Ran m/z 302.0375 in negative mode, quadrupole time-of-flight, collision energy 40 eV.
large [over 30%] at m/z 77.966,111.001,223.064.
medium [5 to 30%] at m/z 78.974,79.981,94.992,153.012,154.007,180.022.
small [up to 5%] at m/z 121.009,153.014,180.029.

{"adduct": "[M-H]-", "formula": "C11H14ClN3O3S", "smiles": "NS(=O)(=O)N1CCN(C(=O)c2ccc(Cl)cc2)CC1"}
